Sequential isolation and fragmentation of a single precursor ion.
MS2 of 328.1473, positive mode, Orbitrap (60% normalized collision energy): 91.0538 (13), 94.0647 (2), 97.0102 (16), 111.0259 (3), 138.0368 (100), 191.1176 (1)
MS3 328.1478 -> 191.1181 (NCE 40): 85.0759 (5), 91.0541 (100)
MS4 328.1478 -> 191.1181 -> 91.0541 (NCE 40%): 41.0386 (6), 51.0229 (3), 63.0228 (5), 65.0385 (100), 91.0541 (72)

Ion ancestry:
C18H22N3OS+ -(C7H7NS)-> C11H15N2O+ -(C4H8N2O)-> C7H7+
Adduct	[M+H]+
Formula	C18H21N3OS
Smiles	O=C1CN(Cc2nc3c(s2)CCC3)CCN1Cc1ccccc1
